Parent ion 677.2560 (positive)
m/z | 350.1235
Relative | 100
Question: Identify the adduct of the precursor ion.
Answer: [2M+Na]+
Question: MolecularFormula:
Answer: C16H17N5O3
Question: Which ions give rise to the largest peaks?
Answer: 350.1235 C16H17N5NaO3+
Question: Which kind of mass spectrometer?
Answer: Bruker timsTOF Pro 2
Question: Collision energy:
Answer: 40 eV
Question: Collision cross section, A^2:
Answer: 262.4
